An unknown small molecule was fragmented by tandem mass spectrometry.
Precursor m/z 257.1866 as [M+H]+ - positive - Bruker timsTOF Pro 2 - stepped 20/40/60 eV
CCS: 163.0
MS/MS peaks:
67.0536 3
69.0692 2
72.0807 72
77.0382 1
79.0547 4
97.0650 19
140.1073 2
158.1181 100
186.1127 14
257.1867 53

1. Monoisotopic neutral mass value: 256.1787
2. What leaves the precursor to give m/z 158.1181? C5H9NO
3. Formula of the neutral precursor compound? C13H24N2O3
4. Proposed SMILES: CC(C)C(N)C(=O)N1CCOC2(CCOCC2)C1
